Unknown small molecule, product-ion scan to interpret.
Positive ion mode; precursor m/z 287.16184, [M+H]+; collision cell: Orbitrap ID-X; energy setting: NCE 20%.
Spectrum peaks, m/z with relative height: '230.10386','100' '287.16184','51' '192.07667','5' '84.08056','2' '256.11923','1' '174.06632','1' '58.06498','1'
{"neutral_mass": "286.1542", "precursor_ion": "C14H19N6O+", "fragments": "230.10386 C11H12N5O+", "formula": "C14H18N6O", "rdbe": "9", "groups": "amide; tertiary amine; pyridine; piperazine; pyrazole", "smiles": "CN1CCN(c2cc(C(=O)Nc3cn[nH]c3)ccn2)CC1"}
